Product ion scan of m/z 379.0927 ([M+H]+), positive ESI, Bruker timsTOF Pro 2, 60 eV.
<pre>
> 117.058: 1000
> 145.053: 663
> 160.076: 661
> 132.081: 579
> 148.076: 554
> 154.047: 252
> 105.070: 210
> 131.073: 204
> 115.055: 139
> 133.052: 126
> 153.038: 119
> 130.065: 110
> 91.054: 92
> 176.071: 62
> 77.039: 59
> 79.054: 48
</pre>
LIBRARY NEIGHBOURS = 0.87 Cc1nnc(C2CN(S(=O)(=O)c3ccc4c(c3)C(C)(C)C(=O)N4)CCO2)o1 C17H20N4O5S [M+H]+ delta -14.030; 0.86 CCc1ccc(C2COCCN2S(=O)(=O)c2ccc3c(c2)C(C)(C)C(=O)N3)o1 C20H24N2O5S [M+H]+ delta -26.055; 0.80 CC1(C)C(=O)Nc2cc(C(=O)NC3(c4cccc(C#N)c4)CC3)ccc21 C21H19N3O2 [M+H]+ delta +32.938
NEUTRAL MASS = 378.0850
CANDIDATE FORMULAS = C14H19ClF4O5 (-0.8 ppm), C18H16F2N2O3S (+1.2 ppm), C13H19F5N2OS2 (-1.3 ppm), C14H25Cl2FO4S (+5.2 ppm), C9H24ClN6O2PS2 (+6.9 ppm); 164 CHNOPSFCl formulas within 10 ppm
FORMULA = C18H16F2N2O3S
SMILES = CC1(C)C(=O)Nc2ccc(S(=O)(=O)N3Cc4cc(F)c(F)cc4C3)cc21
